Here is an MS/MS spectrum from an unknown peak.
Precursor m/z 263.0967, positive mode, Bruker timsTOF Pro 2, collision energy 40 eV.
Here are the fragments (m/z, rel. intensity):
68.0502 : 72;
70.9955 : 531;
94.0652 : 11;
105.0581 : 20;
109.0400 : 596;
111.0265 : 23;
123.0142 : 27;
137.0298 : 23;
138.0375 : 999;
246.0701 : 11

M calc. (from [M+H]+): 263.0967 - 1.0073 = 262.0894 Da
Candidate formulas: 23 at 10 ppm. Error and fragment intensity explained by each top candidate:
C9H15FN4O2S -2.1 ppm, 96%
C12H14N4OS +2.3 ppm, 97%
C10H19N2O2PS -4.1 ppm, 96%
C11H19ClN2OS -4.7 ppm, 96%
C6H16F2N4O3S -6.5 ppm, 45%
Result: C12H14N4OS (+2.3 ppm, RDBE 8). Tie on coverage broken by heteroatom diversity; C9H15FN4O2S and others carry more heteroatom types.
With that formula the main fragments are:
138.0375 C7H8NS+, loss of C5H7N3O
109.0400 C5H5N2O+, loss of C7H10N2S
Fragmentation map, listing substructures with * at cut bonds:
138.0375 *Cc1csc(C2CC2)n1
109.0400 *C(=O)c1ccn(C)n1
This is N-[(2-cyclopropyl-1,3-thiazol-4-yl)methyl]-1-methyl-1H-pyrazole-3-carboxamide (C12H14N4OS): Cn1ccc(C(=O)NCc2csc(C3CC3)n2)n1
